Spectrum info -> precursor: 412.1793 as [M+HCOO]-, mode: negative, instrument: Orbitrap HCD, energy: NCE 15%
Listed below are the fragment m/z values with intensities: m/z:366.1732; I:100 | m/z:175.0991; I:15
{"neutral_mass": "367.1808", "precursor_ion": "C21H23FN5O3-", "fragments": "366.1732 C20H21FN5O-, 175.0991 C9H11N4-", "neutral_losses": "CH2O2 (formic acid from the adduct) to 366.1732", "formula": "C20H22FN5O", "rdbe": "12", "groups": "urea, benzene ring, pyridine, aryl fluoride", "smiles": "CC(C)c1nnc2ccc(NC(=O)NC3CC(c4cccc(F)c4)C3)cn12"}
